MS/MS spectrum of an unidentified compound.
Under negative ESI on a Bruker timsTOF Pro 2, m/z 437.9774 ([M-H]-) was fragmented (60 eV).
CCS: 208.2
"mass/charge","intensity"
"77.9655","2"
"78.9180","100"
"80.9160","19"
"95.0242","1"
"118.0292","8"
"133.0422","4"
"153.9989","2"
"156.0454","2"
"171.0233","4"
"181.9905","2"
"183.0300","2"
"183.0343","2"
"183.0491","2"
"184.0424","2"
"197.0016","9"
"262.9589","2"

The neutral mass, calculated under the [M-H]- assumption, is 437.9774 + 1.0073 = 438.9847 Da.
Elemental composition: C16H14BrN3O5S, +2.1 ppm, RDBE 11.
Fragments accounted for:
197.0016 C7H5N2O3S-, loss of C9H8BrNO2
171.0233 C6H7N2O2S-, loss of C10H6BrNO3
118.0292 C7H4NO-, loss of C9H9BrN2O4S
78.9180 Br-, loss of C16H13N3O5S; bromide
The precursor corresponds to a C16H14BrN3O5S species with structure Cc1noc(NS(=O)(=O)c2ccc(NC(=O)c3ccc(Br)o3)cc2)c1C.
